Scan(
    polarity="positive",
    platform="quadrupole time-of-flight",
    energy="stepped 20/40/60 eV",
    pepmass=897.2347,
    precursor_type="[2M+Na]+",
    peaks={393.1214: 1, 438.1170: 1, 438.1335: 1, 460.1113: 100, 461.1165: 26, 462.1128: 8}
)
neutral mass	437.1232
formula	C17H22F3N3O5S
